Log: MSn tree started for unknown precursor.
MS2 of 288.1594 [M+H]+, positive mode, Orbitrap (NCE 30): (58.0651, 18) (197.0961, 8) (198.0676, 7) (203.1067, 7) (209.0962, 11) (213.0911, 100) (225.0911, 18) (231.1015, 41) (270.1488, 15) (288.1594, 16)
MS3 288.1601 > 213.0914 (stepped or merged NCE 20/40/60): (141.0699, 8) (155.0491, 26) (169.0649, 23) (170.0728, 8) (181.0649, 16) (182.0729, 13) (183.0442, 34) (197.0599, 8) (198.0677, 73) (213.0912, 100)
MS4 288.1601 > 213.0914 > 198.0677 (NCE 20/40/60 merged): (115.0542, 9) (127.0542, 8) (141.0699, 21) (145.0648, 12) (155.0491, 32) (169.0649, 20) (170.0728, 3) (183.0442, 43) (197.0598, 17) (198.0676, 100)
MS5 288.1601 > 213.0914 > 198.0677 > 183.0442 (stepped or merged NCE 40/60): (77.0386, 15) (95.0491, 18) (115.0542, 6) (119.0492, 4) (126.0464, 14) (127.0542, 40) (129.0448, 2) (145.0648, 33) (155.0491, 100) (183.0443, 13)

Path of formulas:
C17H22NO3+ -(C3H9NO)-> C14H13O2+ -(CH3)-> C13H10O2+ -(CH3)-> C12H7O2+
formula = C17H21NO3
class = Galanthamine-type amaryllidaceae alkaloids
smiles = COc1ccc2c3c1OC1CC(O)C=CC31CCN(C)C2
name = galanthamine
reported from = Narcissus confusus, Lycoris sanguinea and others
